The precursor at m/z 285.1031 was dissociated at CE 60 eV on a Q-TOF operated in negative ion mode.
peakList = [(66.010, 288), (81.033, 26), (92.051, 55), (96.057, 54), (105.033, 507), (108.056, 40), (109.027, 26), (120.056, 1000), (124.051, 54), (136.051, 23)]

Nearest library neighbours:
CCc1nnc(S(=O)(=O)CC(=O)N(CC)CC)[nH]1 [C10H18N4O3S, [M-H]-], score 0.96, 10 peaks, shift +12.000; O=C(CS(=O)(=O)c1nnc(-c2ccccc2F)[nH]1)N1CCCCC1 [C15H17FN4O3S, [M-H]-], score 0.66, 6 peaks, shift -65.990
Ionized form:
[M-H]-
Which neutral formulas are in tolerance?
C11H18N4O3S (+1.5 ppm), C9H20F2N4S2 (+2.2 ppm), C9H23N2O4PS (-4.3 ppm), C13H16F2N2O3 (-8.8 ppm); 33 CHNOPSFCl formulas within 10 ppm
What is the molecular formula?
C11H18N4O3S
Give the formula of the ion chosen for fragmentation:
C11H17N4O3S-
Annotated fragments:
96.057 C4H6N3-, 92.051 C6H6N-, 66.010 C2N3-
Library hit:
2-[(5-ethyl-4H-1,2,4-triazol-3-yl)sulfonyl]-1-(piperidin-1-yl)ethan-1-one
Inferred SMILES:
CCc1nnc(S(=O)(=O)CC(=O)N2CCCCC2)[nH]1
